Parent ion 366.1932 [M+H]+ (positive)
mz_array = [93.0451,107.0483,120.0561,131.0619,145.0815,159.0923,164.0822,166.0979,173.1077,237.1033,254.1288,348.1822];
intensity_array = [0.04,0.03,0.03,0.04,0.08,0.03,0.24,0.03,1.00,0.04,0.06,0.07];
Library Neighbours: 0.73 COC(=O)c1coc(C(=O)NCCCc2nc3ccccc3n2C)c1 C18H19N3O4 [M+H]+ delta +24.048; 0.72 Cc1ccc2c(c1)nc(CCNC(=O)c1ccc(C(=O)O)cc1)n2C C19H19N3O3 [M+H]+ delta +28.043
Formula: C20H23N5O2
Precursor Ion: C20H24N5O2+
Fragments: 348.1822 C20H22N5O+; 173.1077 C11H13N2+; 164.0822 C8H10N3O+; 131.0619 C8H7N2+
Neutral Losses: H2O (water) to 348.1822
Smiles: O=C(c1ccnc(N2CCOCC2)n1)N1CCN(C2CC2)c2ccccc21
Instrument: Bruker timsTOF Pro 2
Collision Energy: 40 eV
Ccs: 186.4
